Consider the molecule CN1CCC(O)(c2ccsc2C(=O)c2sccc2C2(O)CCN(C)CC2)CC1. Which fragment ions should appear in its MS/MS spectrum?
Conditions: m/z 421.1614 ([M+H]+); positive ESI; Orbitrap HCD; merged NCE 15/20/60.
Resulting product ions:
- large (>30%): 385.1403 [C21H25N2OS2+],58.0648 [C3H8N+]
- medium (5-30%): 421.1617 [C21H29N2O3S2+],403.1512 [C21H27N2O2S2+],367.1294 [C21H23N2S2+],176.0530 [C10H10NS+],70.0648 [C4H8N+],44.0493 [C2H6N+]
